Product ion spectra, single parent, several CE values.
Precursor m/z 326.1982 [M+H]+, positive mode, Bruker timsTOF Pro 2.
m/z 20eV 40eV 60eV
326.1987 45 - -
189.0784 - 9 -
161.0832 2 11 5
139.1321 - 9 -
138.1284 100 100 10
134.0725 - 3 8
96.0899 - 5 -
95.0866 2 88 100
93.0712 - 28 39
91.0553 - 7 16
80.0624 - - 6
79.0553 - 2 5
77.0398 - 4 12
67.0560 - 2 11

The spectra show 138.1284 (C9H16N+) as the strongest signal at low energy, with 95.0866 (C7H11+) taking its place at high energy.
1. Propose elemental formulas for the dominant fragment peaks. 161.0832 C8H9N4+, 138.1284 C9H16N+, 95.0866 C7H11+, 93.0712 C7H9+, 91.0553 C7H7+, 77.0398 C6H5+, 67.0560 C5H7+
2. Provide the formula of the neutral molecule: C18H23N5O
3. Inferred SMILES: CC(NCC1CC=CCC1)C(=O)Nc1ccc(-n2cncn2)cc1
